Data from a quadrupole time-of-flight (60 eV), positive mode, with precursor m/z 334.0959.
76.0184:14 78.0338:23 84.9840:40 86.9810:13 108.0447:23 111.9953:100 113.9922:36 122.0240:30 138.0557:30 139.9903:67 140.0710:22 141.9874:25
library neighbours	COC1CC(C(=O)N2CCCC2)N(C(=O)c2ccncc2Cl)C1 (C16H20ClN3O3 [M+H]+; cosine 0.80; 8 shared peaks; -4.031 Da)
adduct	[M+H]+
formula	C16H16ClN3O3
precursor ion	C16H17ClN3O3+
fragments	139.9903 C6H3ClNO+, 138.0557 C7H8NO2+, 111.9953 C5H3ClN+
rdbe	10
smiles	COc1ccc(C2OCCC2NC(=O)c2ccncc2Cl)cn1
